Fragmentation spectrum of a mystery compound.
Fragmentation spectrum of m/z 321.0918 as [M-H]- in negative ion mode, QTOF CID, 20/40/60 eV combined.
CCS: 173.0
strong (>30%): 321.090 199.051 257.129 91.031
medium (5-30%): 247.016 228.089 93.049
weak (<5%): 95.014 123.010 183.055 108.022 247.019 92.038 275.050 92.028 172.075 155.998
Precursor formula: C15H17N2O4S-. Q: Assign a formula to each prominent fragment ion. 91.031 C5H3N2-. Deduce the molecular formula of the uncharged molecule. C15H18N2O4S. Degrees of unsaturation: 8. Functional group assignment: sulfonamide; benzene ring; pyridine. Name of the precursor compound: 2,5-diethoxy-N-(pyridin-2-yl)benzene-1-sulfonamide. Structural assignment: CCOc1ccc(OCC)c(S(=O)(=O)Nc2ccccn2)c1.
